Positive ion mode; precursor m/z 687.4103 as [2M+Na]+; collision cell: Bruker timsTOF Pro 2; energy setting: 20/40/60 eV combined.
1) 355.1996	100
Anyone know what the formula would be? C19H28N2O3. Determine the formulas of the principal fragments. 355.1996 C19H28N2NaO3+.
